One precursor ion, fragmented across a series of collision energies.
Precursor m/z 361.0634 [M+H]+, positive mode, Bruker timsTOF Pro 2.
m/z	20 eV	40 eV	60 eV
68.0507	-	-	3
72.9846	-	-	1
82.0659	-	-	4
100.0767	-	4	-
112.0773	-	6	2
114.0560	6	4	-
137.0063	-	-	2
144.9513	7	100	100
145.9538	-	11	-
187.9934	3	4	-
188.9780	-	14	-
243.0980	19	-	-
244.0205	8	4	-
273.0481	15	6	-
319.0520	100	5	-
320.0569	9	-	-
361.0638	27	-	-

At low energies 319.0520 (C12H16ClN2O4S+) dominates the spectrum; 144.9513 (C5H2ClOS+) does so at high energies.
Main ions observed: 319.0520 C12H16ClN2O4S+; 273.0481 C11H14ClN2O2S+; 243.0980 C10H15N2O5+; 188.9780 C7H6ClO2S+; 144.9513 C5H2ClOS+
Elemental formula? C14H17ClN2O5S
Name: 2-(N-{[4-(5-chlorothiophene-2-carbonyl)morpholin-2-yl]methyl}acetamido)acetic acid
Please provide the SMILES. CC(=O)N(CC(=O)O)CC1CN(C(=O)c2ccc(Cl)s2)CCO1
